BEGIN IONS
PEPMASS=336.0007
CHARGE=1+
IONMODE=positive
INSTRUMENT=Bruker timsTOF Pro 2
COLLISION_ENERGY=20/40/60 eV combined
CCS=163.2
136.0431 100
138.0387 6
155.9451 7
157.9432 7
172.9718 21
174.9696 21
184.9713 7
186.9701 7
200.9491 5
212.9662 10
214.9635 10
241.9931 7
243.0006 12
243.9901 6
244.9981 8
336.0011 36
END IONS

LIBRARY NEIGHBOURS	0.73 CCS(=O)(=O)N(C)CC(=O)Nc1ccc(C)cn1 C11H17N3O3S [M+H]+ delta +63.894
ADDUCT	[M+H]+
FORMULA	C10H14BrN3O3S
PRECURSOR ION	C10H15BrN3O3S+
FRAGMENTS	212.9662 C7H6BrN2O+; 172.9718 C5H6BrN2+; 136.0431 C4H10NO2S+
SMILES	CCS(=O)(=O)N(C)CC(=O)Nc1ccc(Br)cn1
